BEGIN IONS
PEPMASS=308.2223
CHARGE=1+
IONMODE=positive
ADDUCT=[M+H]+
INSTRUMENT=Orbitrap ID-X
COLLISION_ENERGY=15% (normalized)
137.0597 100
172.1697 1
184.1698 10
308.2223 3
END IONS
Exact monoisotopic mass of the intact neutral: 307.2147. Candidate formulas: C18H29NO3 (+0.9 ppm), C11H29N7OS (-1.3 ppm), C16H31F2NS (+1.6 ppm), C12H30N5O2P (+4.3 ppm); 6 CHNOPSFCl formulas within 5 ppm. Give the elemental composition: C18H29NO3. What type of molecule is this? Benzenoids > Phenols > Methoxyphenols. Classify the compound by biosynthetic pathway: Alkaloids; Pseudoalkaloids. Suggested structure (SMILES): COc1cc(CNC(=O)CCCCCCC(C)C)ccc1O. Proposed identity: Dihydrocapsaicin. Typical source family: Solanaceae.
